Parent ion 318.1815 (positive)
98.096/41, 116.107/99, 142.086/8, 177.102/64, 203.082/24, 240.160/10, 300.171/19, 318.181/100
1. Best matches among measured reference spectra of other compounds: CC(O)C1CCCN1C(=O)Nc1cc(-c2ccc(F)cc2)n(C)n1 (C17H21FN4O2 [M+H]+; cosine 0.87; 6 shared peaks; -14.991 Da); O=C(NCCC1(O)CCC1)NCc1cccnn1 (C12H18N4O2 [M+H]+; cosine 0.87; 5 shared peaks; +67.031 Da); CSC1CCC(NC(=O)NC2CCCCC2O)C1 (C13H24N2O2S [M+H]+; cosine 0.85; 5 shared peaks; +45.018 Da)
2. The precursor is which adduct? [M+H]+
3. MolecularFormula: C17H23N3O3
4. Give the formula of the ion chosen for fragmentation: C17H24N3O3+
5. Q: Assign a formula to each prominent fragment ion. 300.171 C17H22N3O2+; 203.082 C11H11N2O2+; 177.102 C10H13N2O+; 142.086 C7H12NO2+; 116.107 C6H14NO+; 98.096 C6H12N+
6. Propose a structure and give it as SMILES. CC1(O)CCCN(C(=O)NC2CCN(c3ccccc3)C2=O)C1
7. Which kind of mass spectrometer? Orbitrap ID-X
8. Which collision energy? NCE 15
